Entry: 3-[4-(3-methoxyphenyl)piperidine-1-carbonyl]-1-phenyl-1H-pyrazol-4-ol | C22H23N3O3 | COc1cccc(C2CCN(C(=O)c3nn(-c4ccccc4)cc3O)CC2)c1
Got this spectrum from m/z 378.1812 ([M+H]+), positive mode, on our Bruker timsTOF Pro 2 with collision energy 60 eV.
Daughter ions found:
# high
104.0497 187.0509
# mid
77.0387 84.0812 132.0447 192.1390
# low
121.0652
CCS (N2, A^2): 199.4
